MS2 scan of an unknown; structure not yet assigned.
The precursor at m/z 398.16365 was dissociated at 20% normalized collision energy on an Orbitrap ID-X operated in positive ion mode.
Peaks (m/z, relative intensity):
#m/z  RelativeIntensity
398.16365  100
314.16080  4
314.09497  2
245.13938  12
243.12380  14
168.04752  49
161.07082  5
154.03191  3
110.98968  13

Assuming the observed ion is [M+H]+, M is 398.16365 - 1.0073 = 397.1564 Da.
Mass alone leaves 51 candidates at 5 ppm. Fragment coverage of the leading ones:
C12H27N7O4S2 -0.6 ppm, 96%
C20H23N5O2S -2.2 ppm, 100%
C11H25FN9O2PS -2.5 ppm, 100%
Parsimony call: C20H23N5O2S (-2.2 ppm, RDBE 12) beats C11H25FN9O2PS, which covers the fragments equally but needs more heteroatom kinds.
Going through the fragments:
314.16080 C16H20N5O2+, loss of C4H4S
245.13938 C13H17N4O+, loss of C7H7NOS
243.12380 C13H15N4O+, loss of C7H9NOS
168.04752 C8H10NOS+, loss of C12H14N4O
154.03191 C7H8NOS+, loss of C13H16N4O
110.98968 C5H3OS+, loss of C15H21N5O
Each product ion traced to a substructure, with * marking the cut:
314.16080 *C(=O)N1CCCN(c2ncccc2-c2nc(CCC)no2)CC1
110.98968 *C(=O)c1cccs1
Spectrum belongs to 1-[3-(3-PROPYL-1,2,4-OXADIAZOL-5-YL)PYRIDIN-2-YL]-4-(THIOPHENE-2-CARBONYL)-1,4-DIAZEPANE (C20H23N5O2S); structure given as c1(N2CCCN(C(=O)c3cccs3)CC2)ncccc1-c1nc(CCC)no1.
